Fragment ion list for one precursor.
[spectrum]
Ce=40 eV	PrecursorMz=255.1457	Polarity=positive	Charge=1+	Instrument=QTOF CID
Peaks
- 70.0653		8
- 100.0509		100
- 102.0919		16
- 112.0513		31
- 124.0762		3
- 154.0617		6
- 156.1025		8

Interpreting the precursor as [M+H]+ gives M = 255.1457 - 1.0073, i.e. 254.1384 Da.
The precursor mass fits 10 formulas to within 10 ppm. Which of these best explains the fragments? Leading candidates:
C11H18N4O3 +2.1 ppm, 100%
C8H19FN4O4 -2.4 ppm, 32%
C9H23N2O4P -4.4 ppm, 93%
C9H15FN8 -7.7 ppm, 74%
Most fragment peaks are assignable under C11H18N4O3, so it is kept (+2.1 ppm, RDBE 5).
Fragments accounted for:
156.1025 C8H14NO2+, loss of C3H5N3O
112.0513 C4H6N3O+, loss of C7H13NO2
102.0919 C5H12NO+, loss of C6H7N3O2
100.0509 C3H6N3O+, loss of C8H13NO2
70.0653 C4H8N+, loss of C7H11N3O3; pyrrolinium (proline/pyrrolidine immonium)
Annotated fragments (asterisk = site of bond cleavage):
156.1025 *CCC(=O)N1CCC(OC)C1
112.0513 *Cn1ncn(C)c1=O
102.0919 *N1CCC(OC)C1
100.0509 *n1ncn(C)c1=O
Answer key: 1-{3-[(3S)-3-methoxypyrrolidin-1-yl]-3-oxopropyl}-4-methyl-4,5-dihydro-1H-1,2,4-triazol-5-one (C11H18N4O3); SMILES COC1CCN(C(=O)CCn2ncn(C)c2=O)C1
